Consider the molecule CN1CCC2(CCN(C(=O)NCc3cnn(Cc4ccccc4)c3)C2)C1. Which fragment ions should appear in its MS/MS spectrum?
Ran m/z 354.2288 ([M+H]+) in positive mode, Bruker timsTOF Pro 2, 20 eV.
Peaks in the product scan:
91.055 (Intensität 6), 159.093 (Intensität 34), 167.119 (Intensität 16), 171.093 (Intensität 100), 182.130 (Intensität 6), 196.145 (Intensität 28), 354.229 (Intensität 60)
